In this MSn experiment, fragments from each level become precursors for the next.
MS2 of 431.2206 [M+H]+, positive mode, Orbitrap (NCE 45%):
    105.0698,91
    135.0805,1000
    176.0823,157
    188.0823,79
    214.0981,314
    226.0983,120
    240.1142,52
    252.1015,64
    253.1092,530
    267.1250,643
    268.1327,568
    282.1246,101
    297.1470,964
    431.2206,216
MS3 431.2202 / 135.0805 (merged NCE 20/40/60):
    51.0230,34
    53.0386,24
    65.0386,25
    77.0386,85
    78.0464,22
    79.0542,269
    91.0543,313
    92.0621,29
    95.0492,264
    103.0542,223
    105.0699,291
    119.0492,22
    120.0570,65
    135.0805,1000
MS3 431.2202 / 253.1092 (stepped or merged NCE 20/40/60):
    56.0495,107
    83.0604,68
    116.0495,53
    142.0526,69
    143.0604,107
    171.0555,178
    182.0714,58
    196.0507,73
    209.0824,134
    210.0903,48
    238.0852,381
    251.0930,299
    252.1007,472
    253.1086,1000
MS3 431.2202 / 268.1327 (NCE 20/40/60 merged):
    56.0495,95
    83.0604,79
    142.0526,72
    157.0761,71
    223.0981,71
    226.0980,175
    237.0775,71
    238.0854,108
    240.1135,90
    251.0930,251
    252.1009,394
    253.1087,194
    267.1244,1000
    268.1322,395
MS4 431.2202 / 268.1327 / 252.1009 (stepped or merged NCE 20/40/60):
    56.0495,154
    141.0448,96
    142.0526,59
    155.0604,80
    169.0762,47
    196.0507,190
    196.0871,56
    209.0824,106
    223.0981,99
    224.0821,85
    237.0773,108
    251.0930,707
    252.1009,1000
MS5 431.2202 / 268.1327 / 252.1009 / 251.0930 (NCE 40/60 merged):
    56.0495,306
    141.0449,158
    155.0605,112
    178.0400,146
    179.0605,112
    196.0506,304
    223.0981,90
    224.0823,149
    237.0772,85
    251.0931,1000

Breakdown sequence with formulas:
C24H27N6O2+, minus C15H16N6O gives C9H11O+
1. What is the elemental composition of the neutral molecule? C24H26N6O2
2. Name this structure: A beta 42-IN-2
3. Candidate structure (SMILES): COc1ccc(C(C)Nc2nnc(-c3ccc(-n4cnc(C)c4)c(OC)n3)cc2C)cc1
